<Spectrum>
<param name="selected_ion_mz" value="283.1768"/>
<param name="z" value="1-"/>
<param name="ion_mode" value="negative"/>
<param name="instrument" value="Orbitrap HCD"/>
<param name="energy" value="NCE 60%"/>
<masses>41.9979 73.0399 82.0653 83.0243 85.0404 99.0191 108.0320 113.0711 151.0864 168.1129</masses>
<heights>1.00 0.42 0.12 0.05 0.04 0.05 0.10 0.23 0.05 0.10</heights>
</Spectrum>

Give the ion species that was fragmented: [M-H]-
Elemental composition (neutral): C13H24N4O3
Inferred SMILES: CC(C)CC(NC(=O)C1CCCN1)C(=O)NCC(N)=O
What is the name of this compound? Melanostatin
Where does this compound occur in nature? Streptomyces clavifer
